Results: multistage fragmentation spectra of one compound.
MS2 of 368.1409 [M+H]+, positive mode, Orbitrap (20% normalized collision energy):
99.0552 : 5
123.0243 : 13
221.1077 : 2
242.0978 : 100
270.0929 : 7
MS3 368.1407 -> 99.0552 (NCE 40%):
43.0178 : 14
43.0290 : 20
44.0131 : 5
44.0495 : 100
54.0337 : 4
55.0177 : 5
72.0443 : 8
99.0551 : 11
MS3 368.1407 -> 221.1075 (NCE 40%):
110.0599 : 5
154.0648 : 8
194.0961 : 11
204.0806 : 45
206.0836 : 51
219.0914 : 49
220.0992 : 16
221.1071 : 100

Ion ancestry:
C20H19FN3O3+ -(C16H12FNO2)-> C4H7N2O+
C20H19FN3O3+ -(C5H6FNO3)-> C15H13N2+
1. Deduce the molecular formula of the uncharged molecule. C20H18FN3O3
2. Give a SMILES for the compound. Cc1cc(NC(=O)C(Cc2ccccc2)NC(=O)c2ccccc2F)no1
